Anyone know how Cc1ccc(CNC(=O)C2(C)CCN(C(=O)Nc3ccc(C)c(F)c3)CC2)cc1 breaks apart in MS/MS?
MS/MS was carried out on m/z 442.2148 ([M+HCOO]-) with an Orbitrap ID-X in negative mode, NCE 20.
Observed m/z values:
mid (5-30%)	44.9977
high (above 30% of base peak)	245.1648 [C15H21N2O-] 396.2085 [C23H27FN3O2-]
